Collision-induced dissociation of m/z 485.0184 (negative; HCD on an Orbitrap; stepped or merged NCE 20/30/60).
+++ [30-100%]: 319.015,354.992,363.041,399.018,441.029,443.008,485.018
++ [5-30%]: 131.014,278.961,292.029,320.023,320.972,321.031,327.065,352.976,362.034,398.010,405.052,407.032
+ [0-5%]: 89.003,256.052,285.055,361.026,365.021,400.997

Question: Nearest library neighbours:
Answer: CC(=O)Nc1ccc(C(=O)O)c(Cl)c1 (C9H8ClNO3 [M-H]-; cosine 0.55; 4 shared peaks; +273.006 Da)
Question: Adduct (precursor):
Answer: [M-H]-
Question: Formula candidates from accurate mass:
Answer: C19H12ClF4N4O3P (-3.1 ppm), C24H16Cl2O7 (-3.4 ppm), C12H12F6N4O8S (-4.8 ppm); 272 CHNOPSFCl formulas within 5 ppm
Question: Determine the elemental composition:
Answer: C24H16Cl2O7
Question: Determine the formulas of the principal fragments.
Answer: 443.008 C22H13Cl2O6-; 441.029 C23H15Cl2O5-; 363.041 C21H12ClO4-
Question: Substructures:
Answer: carboxylic acid; ester; benzene ring; aryl chloride
Question: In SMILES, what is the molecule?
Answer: CC(=O)Oc1cc2c(cc1Cl)C(c1ccccc1C(=O)O)c1cc(Cl)c(OC(C)=O)cc1O2
